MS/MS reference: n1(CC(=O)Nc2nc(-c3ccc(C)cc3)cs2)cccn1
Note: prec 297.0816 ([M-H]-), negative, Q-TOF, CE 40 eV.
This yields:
107.025[11], 147.027[7], 147.033[3], 149.048[100], 188.043[3], 189.049[28]
